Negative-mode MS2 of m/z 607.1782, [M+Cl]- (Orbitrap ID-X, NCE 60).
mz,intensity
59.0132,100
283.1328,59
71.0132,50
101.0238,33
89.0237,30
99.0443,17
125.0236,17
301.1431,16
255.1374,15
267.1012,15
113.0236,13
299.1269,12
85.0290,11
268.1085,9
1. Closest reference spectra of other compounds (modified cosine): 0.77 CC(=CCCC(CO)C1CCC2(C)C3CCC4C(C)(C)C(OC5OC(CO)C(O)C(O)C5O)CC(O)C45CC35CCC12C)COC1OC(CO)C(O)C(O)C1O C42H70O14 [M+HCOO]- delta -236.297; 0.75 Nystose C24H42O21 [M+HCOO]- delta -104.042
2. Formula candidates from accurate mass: C25H43Cl2F5S2 (-2.7 ppm), C26H36O14 (-3.0 ppm), C23H39ClF2N4O4S2 (+3.3 ppm); 309 CHNOPSFCl formulas within 5 ppm
3. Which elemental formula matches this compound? C26H36O14
4. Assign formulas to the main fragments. 101.0238 C4H5O3-, 71.0132 C3H3O2-, 59.0132 C2H3O2-
5. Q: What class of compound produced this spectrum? Lipids and lipid-like molecules / Prenol lipids
6. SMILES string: C=C1C(O)C2(O)OCC34C(CC5C(C)=CC(OC6OC(CO)C(O)C(O)C6O)C(O)C5(C)C23)OC(=O)C(O)C14O
7. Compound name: Eurycomanol 2-O-
8. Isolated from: Eurycoma longifolia
